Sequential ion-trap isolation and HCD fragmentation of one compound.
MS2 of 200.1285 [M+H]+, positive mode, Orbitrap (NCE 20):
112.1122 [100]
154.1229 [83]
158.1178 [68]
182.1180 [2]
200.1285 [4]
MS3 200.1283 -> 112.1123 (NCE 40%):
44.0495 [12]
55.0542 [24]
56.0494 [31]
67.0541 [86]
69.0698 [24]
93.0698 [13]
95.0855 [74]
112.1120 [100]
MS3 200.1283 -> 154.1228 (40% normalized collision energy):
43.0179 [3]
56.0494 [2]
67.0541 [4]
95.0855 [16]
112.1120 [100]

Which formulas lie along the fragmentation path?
C10H18NO3+ -(C3H4O3)-> C7H14N+
C10H18NO3+ -(CH2O2)-> C9H16NO+
What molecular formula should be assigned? C10H17NO3. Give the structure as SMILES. C(=O)(O)C1(NC(C)=O)CCCCCC1. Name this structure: 1-acetamidocycloheptane-1-carboxylic acid.
